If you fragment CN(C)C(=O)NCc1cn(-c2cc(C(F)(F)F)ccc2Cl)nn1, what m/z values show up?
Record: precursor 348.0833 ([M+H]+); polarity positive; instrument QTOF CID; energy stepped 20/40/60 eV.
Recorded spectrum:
[72.045, 191] [176.031, 108] [178.988, 144] [196.038, 104] [212.008, 151] [232.014, 999] [303.026, 475]
